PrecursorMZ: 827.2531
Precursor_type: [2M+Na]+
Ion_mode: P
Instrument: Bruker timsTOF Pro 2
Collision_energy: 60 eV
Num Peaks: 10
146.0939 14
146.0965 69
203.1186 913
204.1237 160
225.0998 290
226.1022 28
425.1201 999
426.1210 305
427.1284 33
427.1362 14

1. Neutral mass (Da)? 402.1304
2. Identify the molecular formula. C20H17F3N4O2
3. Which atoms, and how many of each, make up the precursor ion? C40H34F6N8NaO4+
4. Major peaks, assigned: 225.0998 C12H14N2NaO+; 146.0965 C10H12N+
5. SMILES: NC(=O)C1(c2ccccc2)CCN(Cc2nc(-c3cc(F)c(F)c(F)c3)no2)C1
6. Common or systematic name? 3-phenyl-1-{[3-(3,4,5-trifluorophenyl)-1,2,4-oxadiazol-5-yl]methyl}pyrrolidine-3-carboxamide
